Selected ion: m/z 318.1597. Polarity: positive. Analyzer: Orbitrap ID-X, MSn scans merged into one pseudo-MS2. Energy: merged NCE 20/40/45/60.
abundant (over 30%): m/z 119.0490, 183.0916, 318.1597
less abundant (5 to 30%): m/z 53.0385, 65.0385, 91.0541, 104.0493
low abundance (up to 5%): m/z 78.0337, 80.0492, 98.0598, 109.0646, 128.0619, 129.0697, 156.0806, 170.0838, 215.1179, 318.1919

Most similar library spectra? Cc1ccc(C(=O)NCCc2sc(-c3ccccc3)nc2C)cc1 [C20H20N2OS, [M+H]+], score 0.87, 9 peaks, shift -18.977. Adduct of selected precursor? [M+H]+. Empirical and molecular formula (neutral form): C20H19N3O. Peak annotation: 183.0916 C12H11N2+, 119.0490 C8H7O+, 91.0541 C7H7+. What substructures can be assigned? amide; benzene ring; pyrimidine. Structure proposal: Cc1ccccc1C(=O)NCCc1cnc(-c2ccccc2)nc1.
